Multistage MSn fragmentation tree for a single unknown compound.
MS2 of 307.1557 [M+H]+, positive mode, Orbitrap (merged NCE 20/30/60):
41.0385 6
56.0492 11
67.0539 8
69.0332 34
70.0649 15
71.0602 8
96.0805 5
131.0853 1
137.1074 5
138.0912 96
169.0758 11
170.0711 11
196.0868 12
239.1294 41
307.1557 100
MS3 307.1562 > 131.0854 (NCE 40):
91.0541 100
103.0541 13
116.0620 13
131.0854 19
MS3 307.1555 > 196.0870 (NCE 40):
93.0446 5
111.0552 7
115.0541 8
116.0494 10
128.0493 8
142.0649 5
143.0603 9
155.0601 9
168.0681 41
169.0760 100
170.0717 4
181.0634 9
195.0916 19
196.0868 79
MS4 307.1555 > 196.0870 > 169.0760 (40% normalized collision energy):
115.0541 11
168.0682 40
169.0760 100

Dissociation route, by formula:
C18H19N4O+ -(C6H9NO)-> C12H10N3+ -(CHN)-> C11H9N2+
Proposed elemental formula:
C18H18N4O
Identify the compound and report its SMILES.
N#Cc1cnc2ccccc2c1N1CCN(C(=O)C2CC2)CC1
